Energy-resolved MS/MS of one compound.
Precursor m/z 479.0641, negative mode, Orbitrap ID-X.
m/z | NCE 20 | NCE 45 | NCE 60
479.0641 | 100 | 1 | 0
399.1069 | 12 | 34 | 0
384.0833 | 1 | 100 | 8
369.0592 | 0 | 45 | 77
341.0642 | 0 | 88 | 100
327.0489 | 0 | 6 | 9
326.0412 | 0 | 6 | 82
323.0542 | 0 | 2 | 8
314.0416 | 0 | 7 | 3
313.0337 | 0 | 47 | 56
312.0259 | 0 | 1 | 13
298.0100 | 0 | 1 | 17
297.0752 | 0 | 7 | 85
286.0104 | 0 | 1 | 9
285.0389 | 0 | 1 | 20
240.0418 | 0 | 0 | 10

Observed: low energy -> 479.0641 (C21H19O11S-) base peak; high energy -> 341.0642 (C18H13O7-) base peak.
ADDUCT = [M-H]-
FRAGMENTS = 399.1069 C21H19O8-; 384.0833 C20H16O8-; 369.0592 C19H13O8-; 341.0642 C18H13O7-
FORMULA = C21H20O11S
CLASS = 1-benzopyrans
SMILES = COc1c2c(c(O)c3c(=O)c4c(OC)c(OS(=O)(=O)O)ccc4oc13)C1CCCC(C)(O2)O1
